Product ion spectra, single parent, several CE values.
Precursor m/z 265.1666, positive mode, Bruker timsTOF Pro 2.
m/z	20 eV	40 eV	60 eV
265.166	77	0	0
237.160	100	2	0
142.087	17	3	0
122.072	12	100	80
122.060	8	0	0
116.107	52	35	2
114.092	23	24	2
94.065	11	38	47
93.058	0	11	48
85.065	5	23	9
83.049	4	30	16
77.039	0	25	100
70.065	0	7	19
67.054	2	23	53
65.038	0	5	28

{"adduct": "[M+H]+", "fragments": "142.087 C7H12NO2+; 122.072 C6H8N3+; 116.107 C6H14NO+; 114.092 C6H12NO+; 94.065 C6H8N+; 93.058 C6H7N+; 85.065 C5H9O+; 83.049 C5H7O+", "formula": "C13H20N4O2", "smiles": "N(C)(CC1CCCO1)C(=O)C1CCc2[nH]nnc2C1"}
